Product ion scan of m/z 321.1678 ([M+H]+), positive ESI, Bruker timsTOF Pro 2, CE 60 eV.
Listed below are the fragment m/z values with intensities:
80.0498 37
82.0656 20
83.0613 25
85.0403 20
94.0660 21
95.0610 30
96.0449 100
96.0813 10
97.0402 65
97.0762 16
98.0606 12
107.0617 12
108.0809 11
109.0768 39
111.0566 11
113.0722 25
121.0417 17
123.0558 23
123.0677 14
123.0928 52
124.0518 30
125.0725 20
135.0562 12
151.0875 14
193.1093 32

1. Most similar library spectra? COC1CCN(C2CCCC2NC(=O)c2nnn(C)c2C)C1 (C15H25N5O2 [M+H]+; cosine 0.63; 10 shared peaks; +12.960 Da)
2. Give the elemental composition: C14H20N6O3
3. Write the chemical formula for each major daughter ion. 193.1093 C9H13N4O+, 124.0518 C5H6N3O+, 123.0928 C7H11N2+, 109.0768 C6H9N2+, 97.0402 C4H5N2O+, 96.0449 C5H6NO+, 95.0610 C5H7N2+, 80.0498 C5H6N+
4. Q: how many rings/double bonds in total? 8
5. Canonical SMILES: CCn1cc(OC2COCC2NC(=O)c2nnn(C)c2C)cn1
